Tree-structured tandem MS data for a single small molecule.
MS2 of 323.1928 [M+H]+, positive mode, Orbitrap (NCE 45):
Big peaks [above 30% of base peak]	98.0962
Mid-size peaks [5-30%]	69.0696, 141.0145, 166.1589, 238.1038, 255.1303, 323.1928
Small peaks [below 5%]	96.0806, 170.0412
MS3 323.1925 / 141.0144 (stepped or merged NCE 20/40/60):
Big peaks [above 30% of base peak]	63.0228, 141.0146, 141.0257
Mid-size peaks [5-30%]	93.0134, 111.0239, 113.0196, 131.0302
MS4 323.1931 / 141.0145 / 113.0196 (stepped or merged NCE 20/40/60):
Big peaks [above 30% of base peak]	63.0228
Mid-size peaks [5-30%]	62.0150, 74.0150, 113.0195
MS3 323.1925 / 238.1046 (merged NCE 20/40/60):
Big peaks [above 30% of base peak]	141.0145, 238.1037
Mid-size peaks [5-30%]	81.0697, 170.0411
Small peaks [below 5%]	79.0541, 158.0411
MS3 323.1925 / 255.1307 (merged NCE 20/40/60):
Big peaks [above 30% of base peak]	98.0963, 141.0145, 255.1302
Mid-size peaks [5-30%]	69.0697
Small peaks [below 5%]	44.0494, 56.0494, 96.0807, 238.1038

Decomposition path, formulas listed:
C18H25F2N2O+, minus C11H22N2 gives C7H3F2O+, minus CO gives C6H3F2+
C18H25F2N2O+, minus C5H11N gives C13H14F2NO+
C18H25F2N2O+, minus C5H8 gives C13H17F2N2O+
Proposed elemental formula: C18H24F2N2O
Elucidated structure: O=C(NCC1CCN(C2CCCC2)CC1)c1c(F)cccc1F
